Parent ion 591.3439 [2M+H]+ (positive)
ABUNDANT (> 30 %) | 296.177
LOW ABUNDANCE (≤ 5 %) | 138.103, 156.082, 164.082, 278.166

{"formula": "C18H21N3O", "precursor_ion": "C36H43N6O2+", "fragments": "296.177 C18H22N3O+, 278.166 C18H20N3+", "smiles": "Cc1c(C2CC2)n[nH]c1NC(=O)C1(Cc2ccccc2)CC1", "instrument": "Bruker timsTOF Pro 2", "collision_energy": "stepped 20/40/60 eV", "ccs": "251.4"}
